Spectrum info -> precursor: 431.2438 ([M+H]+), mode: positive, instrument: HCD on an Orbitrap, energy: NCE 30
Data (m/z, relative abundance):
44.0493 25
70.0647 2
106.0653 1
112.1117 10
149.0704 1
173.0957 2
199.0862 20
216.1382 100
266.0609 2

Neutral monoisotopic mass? 430.2369. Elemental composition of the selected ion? C26H31N4O2+. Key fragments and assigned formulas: 216.1382 C14H18NO+; 199.0862 C12H11N2O+; 44.0493 C2H6N+. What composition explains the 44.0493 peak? C2H6N+. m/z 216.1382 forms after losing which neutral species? C12H13N3O. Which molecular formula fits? C26H30N4O2. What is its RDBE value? 14. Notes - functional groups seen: amide, tertiary amine, benzene ring, piperidine, pyrazole. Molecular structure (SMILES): Cc1ccccc1-n1ncc(C(=O)NC2CC3(CCN(C)CC3)Oc3ccccc32)c1C.
